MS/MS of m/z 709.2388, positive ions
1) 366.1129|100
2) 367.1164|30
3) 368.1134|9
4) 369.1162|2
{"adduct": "[2M+Na]+", "formula": "C19H21NO3S", "rdbe": "10", "instrument": "Bruker timsTOF Pro 2", "collision_energy": "60 eV", "ccs": "257.9"}
